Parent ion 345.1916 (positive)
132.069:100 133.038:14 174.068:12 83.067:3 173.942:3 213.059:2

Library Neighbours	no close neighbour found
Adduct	[M+H]+
Formula	C18H24N4O3
Precursor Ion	C18H25N4O3+
Groups	urea; pyridine; imidazole
Smiles	O=C(NCc1ccn2ccnc2c1)N1CCOCC2(CCOCC2)C1
Name	N-({imidazo[1,2-a]pyridin-7-yl}methyl)-3,8-dioxa-11-azaspiro[5.6]dodecane-11-carboxamide
Instrument	Bruker timsTOF Pro 2
Collision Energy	60 eV
Ccs	263.1
